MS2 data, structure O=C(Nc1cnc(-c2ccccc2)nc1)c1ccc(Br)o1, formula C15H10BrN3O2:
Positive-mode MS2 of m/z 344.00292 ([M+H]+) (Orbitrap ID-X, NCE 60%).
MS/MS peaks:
strong (>30%): 198.06633 [C11H8N3O+] 172.92352 [C5H2BrO2+] 181.07631
medium (5-30%): 208.08725 236.08225 [C14H10N3O+] 173.07127 106.05257 105.04476 145.07610 104.04953 133.03978 134.04756
